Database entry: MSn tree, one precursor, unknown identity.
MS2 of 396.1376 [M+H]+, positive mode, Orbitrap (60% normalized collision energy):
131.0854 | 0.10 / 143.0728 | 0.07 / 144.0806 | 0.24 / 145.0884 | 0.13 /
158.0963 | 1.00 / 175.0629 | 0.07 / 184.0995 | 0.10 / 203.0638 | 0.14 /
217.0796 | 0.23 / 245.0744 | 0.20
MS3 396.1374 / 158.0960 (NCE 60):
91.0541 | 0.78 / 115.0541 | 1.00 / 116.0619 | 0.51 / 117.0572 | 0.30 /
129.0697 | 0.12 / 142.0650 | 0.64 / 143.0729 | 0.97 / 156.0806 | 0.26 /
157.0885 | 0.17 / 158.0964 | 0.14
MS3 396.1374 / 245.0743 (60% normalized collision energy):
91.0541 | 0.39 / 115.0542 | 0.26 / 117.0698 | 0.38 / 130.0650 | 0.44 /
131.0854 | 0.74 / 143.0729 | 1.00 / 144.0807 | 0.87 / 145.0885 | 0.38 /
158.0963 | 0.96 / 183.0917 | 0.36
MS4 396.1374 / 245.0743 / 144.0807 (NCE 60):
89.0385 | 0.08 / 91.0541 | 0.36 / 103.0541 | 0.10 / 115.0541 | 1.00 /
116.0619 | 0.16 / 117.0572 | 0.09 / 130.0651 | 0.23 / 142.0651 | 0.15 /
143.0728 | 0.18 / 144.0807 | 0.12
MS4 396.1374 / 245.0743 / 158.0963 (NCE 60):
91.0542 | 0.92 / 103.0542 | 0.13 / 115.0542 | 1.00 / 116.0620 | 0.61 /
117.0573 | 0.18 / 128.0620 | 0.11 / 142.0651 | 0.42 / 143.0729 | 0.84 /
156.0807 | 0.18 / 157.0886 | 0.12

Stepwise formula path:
C21H22N3O3S+, minus C8H9NO2 gives C13H13N2OS+
Which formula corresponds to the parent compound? C21H21N3O3S
Output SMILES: Cc1cccc(-n2ccnc2SCC(=O)Nc2ccc3c(c2)OCCO3)c1C
